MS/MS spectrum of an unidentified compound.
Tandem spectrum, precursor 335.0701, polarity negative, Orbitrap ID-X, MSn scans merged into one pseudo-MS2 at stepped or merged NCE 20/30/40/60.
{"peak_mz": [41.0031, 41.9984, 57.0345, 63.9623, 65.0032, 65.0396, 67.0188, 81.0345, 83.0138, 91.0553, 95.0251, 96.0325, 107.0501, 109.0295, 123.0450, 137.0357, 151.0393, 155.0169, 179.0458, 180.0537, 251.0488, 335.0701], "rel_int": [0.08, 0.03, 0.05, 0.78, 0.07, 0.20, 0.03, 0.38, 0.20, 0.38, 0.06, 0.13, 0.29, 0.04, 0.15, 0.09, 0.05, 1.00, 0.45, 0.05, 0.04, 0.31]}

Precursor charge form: [M-H]-. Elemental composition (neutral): C15H16N2O5S. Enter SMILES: CC(=O)c1c(NNS(=O)(=O)c2ccc(C)cc2)oc(C)cc1=O.
